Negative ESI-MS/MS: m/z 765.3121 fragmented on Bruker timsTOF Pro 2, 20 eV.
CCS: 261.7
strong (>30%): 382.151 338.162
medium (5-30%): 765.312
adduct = [2M-H]-
neutral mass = 383.1594
formula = C19H21N5O4
precursor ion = C38H41N10O8-
rdbe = 12
